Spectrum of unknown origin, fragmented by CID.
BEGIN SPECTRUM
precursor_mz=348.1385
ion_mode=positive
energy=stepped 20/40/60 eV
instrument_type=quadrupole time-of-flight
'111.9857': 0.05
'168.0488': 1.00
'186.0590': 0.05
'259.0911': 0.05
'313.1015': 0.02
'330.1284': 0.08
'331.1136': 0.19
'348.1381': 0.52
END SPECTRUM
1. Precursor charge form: [M+H]+
2. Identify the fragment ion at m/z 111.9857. C4H2NOS+
3. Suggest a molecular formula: C17H21N3O3S
4. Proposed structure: CC(C)(C)c1nc(C(=O)Nc2ccc(OCCC(N)=O)cc2)cs1
5. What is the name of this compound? 2-tert-butyl-N-[4-(2-carbamoylethoxy)phenyl]-1,3-thiazole-4-carboxamide
